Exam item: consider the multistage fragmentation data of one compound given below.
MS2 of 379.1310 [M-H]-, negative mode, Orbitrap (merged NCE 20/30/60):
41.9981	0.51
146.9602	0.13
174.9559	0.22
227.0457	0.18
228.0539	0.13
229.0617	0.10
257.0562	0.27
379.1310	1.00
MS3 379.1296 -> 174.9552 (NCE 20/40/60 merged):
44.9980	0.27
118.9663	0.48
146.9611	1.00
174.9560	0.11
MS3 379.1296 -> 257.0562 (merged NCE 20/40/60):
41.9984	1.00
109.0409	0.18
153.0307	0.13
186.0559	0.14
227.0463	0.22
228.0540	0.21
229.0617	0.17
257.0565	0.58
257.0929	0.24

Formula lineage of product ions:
C21H19N2O5- -(C8H10O)-> C13H9N2O4-
Formula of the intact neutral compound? C21H20N2O5. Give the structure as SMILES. CC1=C(C(=O)OCCc2ccccc2)C(c2ccc3c(c2)OCO3)NC(=O)N1.
